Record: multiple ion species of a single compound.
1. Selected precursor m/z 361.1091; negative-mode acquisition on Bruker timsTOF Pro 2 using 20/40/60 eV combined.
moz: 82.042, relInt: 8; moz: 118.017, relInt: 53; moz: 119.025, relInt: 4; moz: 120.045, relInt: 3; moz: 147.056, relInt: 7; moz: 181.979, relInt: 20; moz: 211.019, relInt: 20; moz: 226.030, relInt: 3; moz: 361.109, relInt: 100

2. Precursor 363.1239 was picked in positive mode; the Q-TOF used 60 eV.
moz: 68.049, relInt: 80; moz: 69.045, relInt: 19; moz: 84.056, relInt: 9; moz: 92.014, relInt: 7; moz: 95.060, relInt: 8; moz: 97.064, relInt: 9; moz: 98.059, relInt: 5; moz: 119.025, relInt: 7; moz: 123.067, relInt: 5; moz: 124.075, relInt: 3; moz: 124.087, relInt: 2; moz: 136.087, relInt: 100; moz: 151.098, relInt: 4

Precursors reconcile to 362.1164 from 361.1091 as [M-H]-, 362.1166 from 363.1239 as [M+H]+.
1. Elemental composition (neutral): C15H18N6O3S
2. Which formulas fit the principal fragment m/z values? from the [M-H]- precursor, 211.019 C8H7N2O3S-, 147.056 C8H7N2O-, 119.025 C6H3N2O-, 82.042 C3H4N3-
3. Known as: 3-ethyl-N-{2-methyl-5H,6H,7H,8H-[1,2,4]triazolo[1,5-a]pyridin-8-yl}-[1,2]oxazolo[5,4-b]pyridine-5-sulfonamide
4. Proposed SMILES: CCc1noc2ncc(S(=O)(=O)NC3CCCn4nc(C)nc43)cc12
